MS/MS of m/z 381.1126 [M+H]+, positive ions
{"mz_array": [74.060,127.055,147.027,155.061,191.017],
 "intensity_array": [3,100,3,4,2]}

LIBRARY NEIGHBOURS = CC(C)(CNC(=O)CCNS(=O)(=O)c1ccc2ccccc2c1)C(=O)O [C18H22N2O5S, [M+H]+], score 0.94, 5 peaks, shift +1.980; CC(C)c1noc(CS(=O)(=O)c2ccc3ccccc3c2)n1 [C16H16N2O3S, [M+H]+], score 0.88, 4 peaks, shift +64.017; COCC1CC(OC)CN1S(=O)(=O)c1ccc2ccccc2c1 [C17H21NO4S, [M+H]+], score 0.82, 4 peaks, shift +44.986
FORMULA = C17H20N2O6S
PRECURSOR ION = C17H21N2O6S+
SMILES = C(=O)(CCNS(=O)(=O)c1ccc2ccccc2c1)NCC(C)(O)C(=O)O
INSTRUMENT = Bruker timsTOF Pro 2
COLLISION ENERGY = 60 eV
CCS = 182.6
